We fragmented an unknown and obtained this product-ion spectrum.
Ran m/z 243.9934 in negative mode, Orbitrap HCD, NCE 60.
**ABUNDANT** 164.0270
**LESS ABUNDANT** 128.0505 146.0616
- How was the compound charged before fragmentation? [M+Cl]-
- Formula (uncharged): C10H8ClNO2
- Proposed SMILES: O=C(O)Cc1cc2cc(Cl)ccc2[nH]1
- Molecule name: 2-(5-chloro-1H-indol-2-yl)acetic acid
